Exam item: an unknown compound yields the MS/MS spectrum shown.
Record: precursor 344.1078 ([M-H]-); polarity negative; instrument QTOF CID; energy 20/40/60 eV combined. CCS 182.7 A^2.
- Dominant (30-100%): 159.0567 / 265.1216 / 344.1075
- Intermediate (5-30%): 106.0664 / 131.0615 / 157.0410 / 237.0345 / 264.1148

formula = C17H19N3O3S
smiles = CC(C(=O)Nc1cccc2c1CCN2S(C)(=O)=O)c1cccnc1
